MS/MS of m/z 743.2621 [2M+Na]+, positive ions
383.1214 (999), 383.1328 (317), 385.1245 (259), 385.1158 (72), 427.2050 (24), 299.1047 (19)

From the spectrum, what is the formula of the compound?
C18H21ClN4O2
Instrument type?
Bruker timsTOF Pro 2
Which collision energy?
20 eV
